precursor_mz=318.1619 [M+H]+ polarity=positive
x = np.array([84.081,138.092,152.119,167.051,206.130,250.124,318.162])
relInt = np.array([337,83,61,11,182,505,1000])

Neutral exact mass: 317.1540
Possible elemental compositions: C12H23F4N3S (-0.8 ppm), C17H20FN3O2 (+2.1 ppm), C16H25ClFNO2 (-3.7 ppm); 29 CHNOPSFCl formulas within 10 ppm
Formula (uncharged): C17H20FN3O2
What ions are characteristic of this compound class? 84.081 = tetrahydropyridinium (piperidine type)
Top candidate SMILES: O=C(CCOc1ccccc1F)N1CCCC(n2cccn2)C1
Name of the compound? 3-(2-fluorophenoxy)-1-[3-(1H-pyrazol-1-yl)piperidin-1-yl]propan-1-one
MS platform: Bruker timsTOF Pro 2
Energy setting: 20 eV
CCS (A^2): 164.6
